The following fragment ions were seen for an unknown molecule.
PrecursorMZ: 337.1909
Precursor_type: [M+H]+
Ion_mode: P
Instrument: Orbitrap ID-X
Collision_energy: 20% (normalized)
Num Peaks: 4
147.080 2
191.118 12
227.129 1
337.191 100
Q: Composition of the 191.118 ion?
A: C11H15N2O+
Q: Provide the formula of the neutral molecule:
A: C21H24N2O2
Q: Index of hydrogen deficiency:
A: 11
Q: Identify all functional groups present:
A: amide, lactam, benzene ring
Q: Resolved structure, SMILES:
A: CCN1C(=O)CCc2cc(NC(=O)CCCc3ccccc3)ccc21
Q: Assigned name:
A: N-(1-ethyl-2-oxo-1,2,3,4-tetrahydroquinolin-6-yl)-4-phenylbutanamide
